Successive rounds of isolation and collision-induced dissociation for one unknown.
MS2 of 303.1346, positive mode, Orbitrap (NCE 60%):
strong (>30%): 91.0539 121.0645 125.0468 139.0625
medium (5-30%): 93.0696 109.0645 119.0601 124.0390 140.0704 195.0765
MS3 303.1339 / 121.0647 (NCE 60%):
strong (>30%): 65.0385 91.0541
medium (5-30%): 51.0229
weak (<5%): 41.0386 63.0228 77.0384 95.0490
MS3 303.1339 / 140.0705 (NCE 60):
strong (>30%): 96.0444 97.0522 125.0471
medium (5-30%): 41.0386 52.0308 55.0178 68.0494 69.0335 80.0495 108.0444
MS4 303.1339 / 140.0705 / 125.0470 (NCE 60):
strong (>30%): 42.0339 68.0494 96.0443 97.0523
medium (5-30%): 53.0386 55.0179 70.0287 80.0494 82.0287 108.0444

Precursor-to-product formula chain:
C16H19N2O4+, minus C8H10N2O3 gives C8H9O+
C16H19N2O4+, minus C9H9NO2 gives C7H10NO2+, minus CH3 gives C6H7NO2+
1. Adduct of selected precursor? [M+H]+
2. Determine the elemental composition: C16H18N2O4
3. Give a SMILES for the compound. COc1ccccc1CNC(=O)c1cc(=O)c(OC)cn1C
